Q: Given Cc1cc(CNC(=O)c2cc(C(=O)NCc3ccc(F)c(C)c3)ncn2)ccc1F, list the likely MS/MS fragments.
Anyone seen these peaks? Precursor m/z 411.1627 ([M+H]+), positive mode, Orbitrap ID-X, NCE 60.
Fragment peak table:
103.0540 ... 6 [C8H7+], 123.0603 ... 100 [C8H8F+]
